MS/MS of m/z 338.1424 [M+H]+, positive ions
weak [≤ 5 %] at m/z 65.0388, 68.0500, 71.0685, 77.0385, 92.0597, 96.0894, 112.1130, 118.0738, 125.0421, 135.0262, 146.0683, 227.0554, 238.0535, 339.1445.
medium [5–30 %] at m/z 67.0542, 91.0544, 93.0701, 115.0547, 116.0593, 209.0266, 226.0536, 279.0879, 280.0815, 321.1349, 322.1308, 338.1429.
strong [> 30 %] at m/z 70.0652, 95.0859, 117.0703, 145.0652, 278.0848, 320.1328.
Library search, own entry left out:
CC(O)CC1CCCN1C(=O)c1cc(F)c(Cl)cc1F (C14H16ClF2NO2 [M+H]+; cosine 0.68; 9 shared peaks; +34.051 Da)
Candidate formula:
C17H23NO4S
Major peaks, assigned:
320.1328 C17H22NO3S+, 278.0848 C14H16NO3S+, 145.0652 C10H9O+, 95.0859 C7H11+, 70.0652 C4H8N+
Compound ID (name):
2-[2-(2-hydroxypropyl)pyrrolidine-1-carbonyl]-5-methyl-2,3-dihydro-1lambda6-benzothiophene-1,1-dione
Inferred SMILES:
Cc1ccc2c(c1)CC(C(=O)N1CCCC1CC(C)O)S2(=O)=O
Instrument:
Bruker timsTOF Pro 2
Which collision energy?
20/40/60 eV combined
CCS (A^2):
177.0
